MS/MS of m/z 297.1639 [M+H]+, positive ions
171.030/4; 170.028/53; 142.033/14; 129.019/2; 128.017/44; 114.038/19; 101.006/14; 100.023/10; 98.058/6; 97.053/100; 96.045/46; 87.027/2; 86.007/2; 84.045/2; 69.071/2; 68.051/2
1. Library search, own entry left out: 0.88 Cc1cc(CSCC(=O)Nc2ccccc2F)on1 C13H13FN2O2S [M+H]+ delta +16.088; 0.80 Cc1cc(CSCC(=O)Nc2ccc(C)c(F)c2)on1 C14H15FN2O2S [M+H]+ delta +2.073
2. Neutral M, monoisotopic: 296.1558
3. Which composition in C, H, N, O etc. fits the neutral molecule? C15H24N2O2S
4. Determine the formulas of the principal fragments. 170.028 C7H8NO2S+; 128.017 C5H6NOS+; 114.038 C5H8NS+; 97.053 C5H7NO+; 96.045 C5H6NO+
5. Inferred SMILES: Cc1cc(CSCC(=O)NC2CCCCCCC2)on1
6. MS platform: Bruker timsTOF Pro 2
7. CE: 40 eV
8. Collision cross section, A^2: 171.2
